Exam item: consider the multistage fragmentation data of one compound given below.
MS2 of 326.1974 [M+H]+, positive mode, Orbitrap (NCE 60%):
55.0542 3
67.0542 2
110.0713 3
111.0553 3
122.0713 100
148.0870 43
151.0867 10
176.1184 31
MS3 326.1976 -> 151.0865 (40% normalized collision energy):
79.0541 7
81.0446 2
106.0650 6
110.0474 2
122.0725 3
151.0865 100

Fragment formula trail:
C18H24N5O+ -(C10H13N3)-> C8H11N2O+
1. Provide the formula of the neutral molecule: C18H23N5O
2. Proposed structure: n1c(C)ccnc1N1CCC(n2nc3c(cc2=O)CCCC3)CC1
